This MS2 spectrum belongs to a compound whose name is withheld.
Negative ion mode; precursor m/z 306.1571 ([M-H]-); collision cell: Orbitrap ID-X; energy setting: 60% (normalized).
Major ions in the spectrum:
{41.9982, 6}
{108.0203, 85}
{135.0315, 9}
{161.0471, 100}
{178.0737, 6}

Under [M-H]-, neutral M equals 306.1571 + 1.0073 = 307.1644 Da.
Candidate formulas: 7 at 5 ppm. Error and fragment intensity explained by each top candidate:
C14H21N5O3 -0.2 ppm, 100%
C14H29NO2S2 +1.3 ppm, 54%
C13H25NO7 +4.1 ppm, 3%
Fragments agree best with C14H21N5O3, which has 7 rings plus double bonds and a -0.2 ppm error.
Peak-by-peak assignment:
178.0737 C7H8N5O-, loss of C7H12O2
161.0471 C7H5N4O-, loss of C7H15NO2
135.0315 C5H3N4O-, loss of C9H17NO2
41.9982 CNO-, loss of C13H20N4O2; cyanate
Match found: C14H21N5O3 / CC(C)CC(C)OC(=O)NC(C)c1nnc2c(=O)[nH]ccn12
